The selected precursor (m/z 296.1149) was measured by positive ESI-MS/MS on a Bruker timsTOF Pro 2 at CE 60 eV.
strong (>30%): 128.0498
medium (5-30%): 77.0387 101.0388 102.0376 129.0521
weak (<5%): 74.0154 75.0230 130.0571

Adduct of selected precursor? [M+H]+
Elemental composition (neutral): C15H13N5O2
Functional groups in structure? amide, benzene ring, pyridine, pyrazole
Structure, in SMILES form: NC(=O)Cn1ccc(NC(=O)c2nccc3ccccc23)n1
Name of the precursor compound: N-[1-(carbamoylmethyl)-1H-pyrazol-3-yl]isoquinoline-1-carboxamide
